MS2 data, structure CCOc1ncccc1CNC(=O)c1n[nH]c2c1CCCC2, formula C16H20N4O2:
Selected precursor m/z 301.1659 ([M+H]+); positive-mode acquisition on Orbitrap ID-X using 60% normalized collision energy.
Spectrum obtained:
53.0383	2	C4H5+
80.0491	34	C5H6N+
92.0491	2	C6H6N+
96.0440	5	C5H6NO+
108.0440	100	C6H6NO+
110.0597	20	C6H8NO+
136.0754	9	C8H10NO+
149.0708	12	C8H9N2O+
167.0814	22	C8H11N2O2+
